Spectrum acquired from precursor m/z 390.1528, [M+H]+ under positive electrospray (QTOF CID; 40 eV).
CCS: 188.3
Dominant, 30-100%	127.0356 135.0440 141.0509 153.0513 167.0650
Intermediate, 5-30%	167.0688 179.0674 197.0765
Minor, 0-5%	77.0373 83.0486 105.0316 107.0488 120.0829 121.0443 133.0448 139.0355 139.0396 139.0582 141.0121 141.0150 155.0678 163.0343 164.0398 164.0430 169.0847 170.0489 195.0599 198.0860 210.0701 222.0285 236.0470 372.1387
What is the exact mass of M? 389.1439
Annotated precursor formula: C21H22F2NO4+
Which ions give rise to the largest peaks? 179.0674 C11H9F2+, 167.0650 C10H9F2+, 153.0513 C9H7F2+, 141.0509 C8H7F2+, 139.0355 C8H5F2+, 135.0440 C8H7O2+, 127.0356 C7H5F2+, 83.0486 C5H7O+
Suggest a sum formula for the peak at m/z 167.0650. C10H9F2+
Fragment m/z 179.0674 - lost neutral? C10H13NO4
What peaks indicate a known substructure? 105.0316 = benzoyl
So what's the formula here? C21H21F2NO4
Rings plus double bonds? 11
Structural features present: carboxylic acid; amide; benzene ring; aryl fluoride
Which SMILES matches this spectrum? c1cc(C2(C(=O)N(C)Cc3ccc(C(=O)O)cc3)CCOCC2)c(F)cc1F
Structure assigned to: 4-({1-[4-(2,4-difluorophenyl)oxan-4-yl]-N-methylformamido}methyl)benzoic acid
